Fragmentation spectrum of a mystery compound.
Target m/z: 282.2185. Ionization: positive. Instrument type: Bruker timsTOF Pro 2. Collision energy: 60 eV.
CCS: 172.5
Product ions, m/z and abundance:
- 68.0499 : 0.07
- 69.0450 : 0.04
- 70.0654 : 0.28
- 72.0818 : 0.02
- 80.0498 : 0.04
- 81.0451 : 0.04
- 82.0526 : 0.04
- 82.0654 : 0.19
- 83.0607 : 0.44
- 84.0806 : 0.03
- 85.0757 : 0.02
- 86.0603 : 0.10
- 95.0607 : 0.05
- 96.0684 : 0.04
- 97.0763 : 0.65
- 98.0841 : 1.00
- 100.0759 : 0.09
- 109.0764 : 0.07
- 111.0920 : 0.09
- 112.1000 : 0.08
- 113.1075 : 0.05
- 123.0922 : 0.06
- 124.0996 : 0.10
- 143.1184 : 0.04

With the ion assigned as [M+H]+, the free molecule has mass 282.2185 - 1.0073 = 281.2112.
For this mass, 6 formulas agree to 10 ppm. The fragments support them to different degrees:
C8H27N9S +0.7 ppm, 39%
C15H27N3O2 +3.2 ppm, 98%
C10H28ClN7 +6.2 ppm, 0%
C8H24FN9O +8.7 ppm, 49%
C10H25F2N7 -9.7 ppm, 43%
C15H27N3O2 is favoured by the fragmentation data (+3.2 ppm; RDBE 4).
Identify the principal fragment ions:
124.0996 C7H12N2+, loss of C8H16NO2
111.0920 C6H11N2+, loss of C9H17NO2
100.0759 C5H10NO+, loss of C10H18N2O
98.0841 C5H10N2+, loss of C10H18NO2
97.0763 C5H9N2+, loss of C10H19NO2
86.0603 C4H8NO+, loss of C11H20N2O
83.0607 C4H7N2+, loss of C11H21NO2
82.0654 C5H8N+, loss of C10H20N2O2
70.0654 C4H8N+, loss of C11H20N2O2
Observed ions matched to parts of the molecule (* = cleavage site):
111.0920 *CN1CCN(C*)CC1
83.0607 *N1CCN(*)CC1
Structure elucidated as C1CN(Cc2cc(C)on2)CCN1CC(O)C(C)(C)C; its formula is C15H27N3O2.
Stereochemistry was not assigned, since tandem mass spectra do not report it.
